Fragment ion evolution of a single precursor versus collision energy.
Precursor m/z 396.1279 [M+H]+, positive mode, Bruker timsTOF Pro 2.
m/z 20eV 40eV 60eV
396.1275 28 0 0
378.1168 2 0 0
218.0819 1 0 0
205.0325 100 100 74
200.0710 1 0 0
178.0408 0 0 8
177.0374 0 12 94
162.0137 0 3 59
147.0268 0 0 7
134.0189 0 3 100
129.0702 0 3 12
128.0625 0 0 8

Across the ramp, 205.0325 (C11H9O2S+) is the base peak at the low end and 134.0189 (C8H6S+) at the high end.
Molecular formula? C22H21NO4S
Top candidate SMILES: COc1ccc2sc(C(=O)N3CC(C(=O)O)C(c4ccccc4)C3)c(C)c2c1
